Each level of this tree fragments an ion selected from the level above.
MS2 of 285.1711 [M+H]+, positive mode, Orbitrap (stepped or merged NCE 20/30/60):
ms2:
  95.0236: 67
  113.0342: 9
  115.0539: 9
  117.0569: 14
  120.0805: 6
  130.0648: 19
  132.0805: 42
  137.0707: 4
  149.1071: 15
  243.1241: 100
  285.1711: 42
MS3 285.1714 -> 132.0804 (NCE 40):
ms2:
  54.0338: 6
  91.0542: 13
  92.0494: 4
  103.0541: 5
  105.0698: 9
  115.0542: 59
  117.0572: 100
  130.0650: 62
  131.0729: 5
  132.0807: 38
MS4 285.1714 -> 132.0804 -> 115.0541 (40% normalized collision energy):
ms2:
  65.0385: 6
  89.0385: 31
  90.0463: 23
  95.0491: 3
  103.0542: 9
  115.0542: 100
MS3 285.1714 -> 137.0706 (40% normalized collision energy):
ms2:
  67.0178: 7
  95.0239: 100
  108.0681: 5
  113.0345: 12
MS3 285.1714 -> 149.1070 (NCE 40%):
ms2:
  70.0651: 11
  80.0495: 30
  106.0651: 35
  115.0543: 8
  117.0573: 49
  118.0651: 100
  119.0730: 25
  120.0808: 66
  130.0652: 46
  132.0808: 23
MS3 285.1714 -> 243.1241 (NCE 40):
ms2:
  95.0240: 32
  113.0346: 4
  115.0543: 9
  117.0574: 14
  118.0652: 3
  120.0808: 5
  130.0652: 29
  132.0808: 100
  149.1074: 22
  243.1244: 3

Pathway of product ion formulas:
C16H21N4O+ -(C7H11N3O)-> C9H10N+ -(H3N)-> C9H7+
C16H21N4O+ -(C9H12N2)-> C7H9N2O+
C16H21N4O+ -(C7H8N2O)-> C9H13N2+
C16H21N4O+ -(C3H6)-> C13H15N4O+
Question: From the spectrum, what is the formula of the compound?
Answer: C16H20N4O
Question: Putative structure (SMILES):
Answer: c1cc(C(=O)N2CCCC2c2cccnc2)n(C(C)C)n1
